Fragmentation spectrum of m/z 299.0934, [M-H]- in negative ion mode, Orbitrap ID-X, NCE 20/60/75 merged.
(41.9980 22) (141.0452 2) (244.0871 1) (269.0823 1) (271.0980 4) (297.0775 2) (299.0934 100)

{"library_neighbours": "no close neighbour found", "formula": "C18H12N4O", "name": "6,7-diphenylpteridin-4-ol", "smiles": "O=c1ncnc2[nH]c(-c3ccccc3)c(-c3ccccc3)nc1-2"}
